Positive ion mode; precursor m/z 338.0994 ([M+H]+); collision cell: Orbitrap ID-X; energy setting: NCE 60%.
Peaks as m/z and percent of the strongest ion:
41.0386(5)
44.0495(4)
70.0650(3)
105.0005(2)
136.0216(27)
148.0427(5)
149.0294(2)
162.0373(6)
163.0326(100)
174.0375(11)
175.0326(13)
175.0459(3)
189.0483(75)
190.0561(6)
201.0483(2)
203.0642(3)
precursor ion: C15H20N3O2S2+
formula: C15H19N3O2S2
rdbe: 8
groups: aniline nitrogen, sulfonamide, benzene ring, thiazole
smiles: c12ccccc1nc(N1CC(CN(C)S(=O)(=O)C3CC3)C1)s2
